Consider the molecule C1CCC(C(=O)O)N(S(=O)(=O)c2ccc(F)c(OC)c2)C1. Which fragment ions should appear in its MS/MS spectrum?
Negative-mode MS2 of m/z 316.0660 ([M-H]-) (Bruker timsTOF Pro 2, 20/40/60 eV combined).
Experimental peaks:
[89.003,6 = C6HO- | 90.010,5 = C6H2O- | 110.017,45 = C6H3FO- | 125.041,42 = C7H6FO- | 189.003,100 = C7H6FO3S- | 316.066,48 = C13H15FNO5S-]
